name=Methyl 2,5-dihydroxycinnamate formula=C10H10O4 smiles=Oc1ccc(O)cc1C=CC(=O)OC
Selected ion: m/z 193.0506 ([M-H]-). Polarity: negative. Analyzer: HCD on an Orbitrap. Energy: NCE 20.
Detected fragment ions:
161.0246  100 (C9H5O3-)
193.0508  19 (C10H9O4-)
133.0295  15 (C8H5O2-)
117.0346  2 (C8H5O-)
